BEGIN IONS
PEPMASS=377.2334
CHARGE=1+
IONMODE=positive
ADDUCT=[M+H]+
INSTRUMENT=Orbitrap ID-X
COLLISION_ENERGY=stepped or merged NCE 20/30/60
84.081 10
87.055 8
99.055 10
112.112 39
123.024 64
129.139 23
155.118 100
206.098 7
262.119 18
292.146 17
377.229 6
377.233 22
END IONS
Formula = C20H29FN4O2
Smiles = O=C(NCCN1CCCCC1)NC1CCN(C(=O)c2ccccc2F)CC1
